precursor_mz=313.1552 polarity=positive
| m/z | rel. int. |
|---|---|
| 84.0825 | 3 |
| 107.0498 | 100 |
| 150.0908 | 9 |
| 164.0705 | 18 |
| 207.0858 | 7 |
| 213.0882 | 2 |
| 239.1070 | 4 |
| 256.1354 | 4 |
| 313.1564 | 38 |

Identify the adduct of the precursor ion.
[M+H]+
Neutral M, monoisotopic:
312.1474
Molecular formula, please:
C18H20N2O3
Fragmentation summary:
164.0705 C9H10NO2+; 150.0908 C9H12NO+; 107.0498 C7H7O+
Canonical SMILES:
O=C(NCC1Cc2ccccc2O1)N(C)Cc1cccc(O)c1
Which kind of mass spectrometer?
Bruker timsTOF Pro 2
Energy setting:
20 eV
Collision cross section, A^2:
173.3
